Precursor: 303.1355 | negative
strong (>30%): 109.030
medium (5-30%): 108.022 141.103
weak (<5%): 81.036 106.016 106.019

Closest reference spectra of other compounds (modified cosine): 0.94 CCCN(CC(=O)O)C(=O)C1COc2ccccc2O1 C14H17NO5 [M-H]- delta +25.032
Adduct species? [M-H]-
Molecular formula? C16H20N2O4
rdbe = 8
Putative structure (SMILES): NC(=O)CN(C(=O)C1COc2ccccc2O1)C1CCCC1
Instrument: Bruker timsTOF Pro 2
Which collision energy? 40 eV
Collision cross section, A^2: 170.9
